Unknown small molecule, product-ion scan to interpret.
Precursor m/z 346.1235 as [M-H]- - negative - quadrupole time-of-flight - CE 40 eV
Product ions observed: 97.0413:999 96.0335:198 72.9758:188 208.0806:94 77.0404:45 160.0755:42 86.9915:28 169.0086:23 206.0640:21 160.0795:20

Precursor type [M-H]-; M(neutral) = 346.1235 + 1.0073 = 347.1308 Da.
Of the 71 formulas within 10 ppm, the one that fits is C17H21N3O3S (+1.2 ppm, RDBE 9).
Which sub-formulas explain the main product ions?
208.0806 C11H14NOS-, loss of C6H6N2O2
160.0755 C10H10NO-, loss of C7H10N2O2S
97.0413 C4H5N2O-, loss of C13H15NO2S
96.0335 C4H4N2O-, loss of C13H16NO2S
77.0404 C6H5-, loss of C11H15N3O3S
72.9758 C2HOS-, loss of C15H19N3O2
Note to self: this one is CCC(NC(=O)CSCC(=O)Nc1cc(C)on1)c1ccccc1, C17H21N3O3S.
